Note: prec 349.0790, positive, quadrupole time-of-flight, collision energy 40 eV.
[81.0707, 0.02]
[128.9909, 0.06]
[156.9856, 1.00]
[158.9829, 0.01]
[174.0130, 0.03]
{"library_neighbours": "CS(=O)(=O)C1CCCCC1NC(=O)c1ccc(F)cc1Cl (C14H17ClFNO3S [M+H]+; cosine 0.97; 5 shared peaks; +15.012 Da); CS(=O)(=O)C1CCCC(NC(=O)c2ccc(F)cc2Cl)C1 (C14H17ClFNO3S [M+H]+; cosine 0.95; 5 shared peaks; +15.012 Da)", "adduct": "[M+H]+", "formula": "C14H18ClFN2O3S", "fragments": "128.9909 C6H3ClF+", "rdbe": "6", "smiles": "CS(=O)(=O)NC1CCCC1CNC(=O)c1ccc(F)cc1Cl", "name": "2-chloro-4-fluoro-N-[(2-methanesulfonamidocyclopentyl)methyl]benzamide"}
